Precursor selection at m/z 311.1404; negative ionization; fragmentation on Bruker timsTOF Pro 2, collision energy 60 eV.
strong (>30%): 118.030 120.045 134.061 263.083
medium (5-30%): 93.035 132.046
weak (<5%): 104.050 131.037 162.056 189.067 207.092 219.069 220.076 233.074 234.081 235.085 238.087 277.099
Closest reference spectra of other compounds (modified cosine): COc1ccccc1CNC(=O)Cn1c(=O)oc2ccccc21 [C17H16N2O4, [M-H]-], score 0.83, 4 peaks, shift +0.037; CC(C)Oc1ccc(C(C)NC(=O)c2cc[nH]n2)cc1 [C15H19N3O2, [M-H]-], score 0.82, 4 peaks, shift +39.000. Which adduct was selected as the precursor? [M-H]-. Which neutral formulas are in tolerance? C10H22ClFN6O2 (0.0 ppm), C18H20N2O3 (+0.9 ppm), C8H18F2N8O3 (+2.2 ppm), C15H27ClF2S (-4.3 ppm), C8H21FN8O2S (-4.9 ppm); 37 CHNOPSFCl formulas within 10 ppm. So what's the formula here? C18H20N2O3. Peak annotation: 263.083 C16H11N2O2-, 134.061 C8H8NO-, 132.046 C8H6NO-, 120.045 C7H6NO-, 118.030 C7H4NO-. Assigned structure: COc1ccc(CN(C)C(=O)c2cc3c([nH]c2=O)CCC3)cc1.
